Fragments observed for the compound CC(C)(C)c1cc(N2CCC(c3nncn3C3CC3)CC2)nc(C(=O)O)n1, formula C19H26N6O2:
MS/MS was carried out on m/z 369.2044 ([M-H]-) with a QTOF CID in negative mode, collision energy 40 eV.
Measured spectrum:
- high: 285.183 [C15H21N6-]
- mid: 122.072 [C6H8N3-]	150.104 [C8H12N3-]
- low: 134.072 [C7H8N3-]	151.100 [C7H11N4-]
